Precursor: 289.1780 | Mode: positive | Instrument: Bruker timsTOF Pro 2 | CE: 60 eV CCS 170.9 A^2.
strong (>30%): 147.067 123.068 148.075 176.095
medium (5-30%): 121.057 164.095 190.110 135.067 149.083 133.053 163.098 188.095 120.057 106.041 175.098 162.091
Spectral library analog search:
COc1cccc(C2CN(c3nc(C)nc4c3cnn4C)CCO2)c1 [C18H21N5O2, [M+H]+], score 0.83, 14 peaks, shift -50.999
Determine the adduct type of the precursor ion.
[M+H]+
Which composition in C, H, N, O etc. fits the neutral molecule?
C14H20N6O
Proposed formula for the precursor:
C14H21N6O+
Assigned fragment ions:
176.095 C8H10N5+; 164.095 C7H10N5+; 147.067 C7H7N4+
Compound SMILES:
CCCC1C(=O)NCCN1c1nc(C)nc2c1cnn2C
